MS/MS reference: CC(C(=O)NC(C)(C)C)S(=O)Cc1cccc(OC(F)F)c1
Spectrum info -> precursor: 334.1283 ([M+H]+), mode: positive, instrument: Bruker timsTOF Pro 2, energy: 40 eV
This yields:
+++ over 30%:
157.047 [C8H7F2O+]
++ 5 to 30%:
107.050 [C7H7O+] 109.045 [C7H6F+]
CCS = 168.4
